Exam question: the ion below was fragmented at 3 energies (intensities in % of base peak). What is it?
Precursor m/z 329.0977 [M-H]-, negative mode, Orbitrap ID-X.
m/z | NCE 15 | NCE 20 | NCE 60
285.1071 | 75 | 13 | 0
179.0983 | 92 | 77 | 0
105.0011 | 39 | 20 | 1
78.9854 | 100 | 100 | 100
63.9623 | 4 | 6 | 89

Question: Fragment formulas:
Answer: 285.1071 C13H18FN2O2S-, 179.0983 C10H12FN2-, 105.0011 C3H5O2S-, 78.9854 CH3O2S-, 63.9623 O2S-
Question: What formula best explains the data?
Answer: C14H19FN2O4S
Question: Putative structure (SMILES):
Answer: N1(CCS(=O)(=O)CC(=O)O)CCN(c2ccc(F)cc2)CC1
